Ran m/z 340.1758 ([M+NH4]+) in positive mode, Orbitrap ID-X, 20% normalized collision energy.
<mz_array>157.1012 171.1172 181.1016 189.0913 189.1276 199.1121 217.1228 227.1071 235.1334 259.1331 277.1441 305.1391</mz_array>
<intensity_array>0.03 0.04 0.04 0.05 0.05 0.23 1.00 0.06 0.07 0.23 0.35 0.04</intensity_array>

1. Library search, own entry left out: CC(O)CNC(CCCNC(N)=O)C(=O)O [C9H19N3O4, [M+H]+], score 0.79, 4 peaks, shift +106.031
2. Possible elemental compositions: C17H22O6 (+1.0 ppm), C11H15FN10O (+1.7 ppm), C15H24F2O3S (+1.7 ppm); 19 CHNOPSFCl formulas within 5 ppm
3. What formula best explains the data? C17H22O6
4. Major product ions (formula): 277.1441 C16H21O4+, 259.1331 C16H19O3+, 235.1334 C14H19O3+, 217.1228 C14H17O2+, 199.1121 C14H15O+
5. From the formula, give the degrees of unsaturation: 7
6. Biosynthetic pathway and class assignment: Terpenoids; Sesquiterpenoids
7. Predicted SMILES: C=C1CCC2C(OC(=O)C2(O)COC(C)=O)C2C(=C)C(O)CC12
8. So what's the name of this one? Solstitialin A 13-acetate
9. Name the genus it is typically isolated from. Centaurea
